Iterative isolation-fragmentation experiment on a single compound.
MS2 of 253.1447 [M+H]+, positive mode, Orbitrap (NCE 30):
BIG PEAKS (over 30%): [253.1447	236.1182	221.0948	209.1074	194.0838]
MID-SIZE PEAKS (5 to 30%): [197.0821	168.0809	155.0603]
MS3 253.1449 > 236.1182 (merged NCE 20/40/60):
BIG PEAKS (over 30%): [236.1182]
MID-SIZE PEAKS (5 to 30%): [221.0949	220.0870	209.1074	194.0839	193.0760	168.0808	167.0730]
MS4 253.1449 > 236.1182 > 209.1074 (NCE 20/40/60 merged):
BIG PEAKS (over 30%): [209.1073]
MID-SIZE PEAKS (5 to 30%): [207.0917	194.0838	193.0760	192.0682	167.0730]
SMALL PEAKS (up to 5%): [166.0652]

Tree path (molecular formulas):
C15H17N4+ -(H3N)-> C15H14N3+ -(CHN)-> C14H13N2+
FORMULA: C15H16N4
SMILES: C1(C)CCN(c2cccc(-n3cccn3)c2C#N)C1
